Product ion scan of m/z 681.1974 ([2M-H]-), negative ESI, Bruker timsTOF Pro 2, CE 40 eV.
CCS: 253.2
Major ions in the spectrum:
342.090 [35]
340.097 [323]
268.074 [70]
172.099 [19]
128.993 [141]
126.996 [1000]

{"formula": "C16H20ClNO5", "smiles": "O=C(O)CCN(C(=O)COc1ccccc1Cl)C1CCOCC1"}
